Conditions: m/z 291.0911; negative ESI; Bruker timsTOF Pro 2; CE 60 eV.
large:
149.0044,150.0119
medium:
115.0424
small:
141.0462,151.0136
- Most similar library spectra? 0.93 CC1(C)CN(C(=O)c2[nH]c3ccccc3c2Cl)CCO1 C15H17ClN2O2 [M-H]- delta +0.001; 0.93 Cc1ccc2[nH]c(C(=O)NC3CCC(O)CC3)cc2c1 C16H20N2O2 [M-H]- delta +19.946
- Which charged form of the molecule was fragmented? [M-H]-
- Neutral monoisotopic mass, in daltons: 292.0979
- Which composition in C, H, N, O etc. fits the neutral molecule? C15H17ClN2O2
- Which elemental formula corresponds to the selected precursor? C15H16ClN2O2-
- What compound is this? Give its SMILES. CC1CCC(O)CN1C(=O)c1[nH]c2ccccc2c1Cl
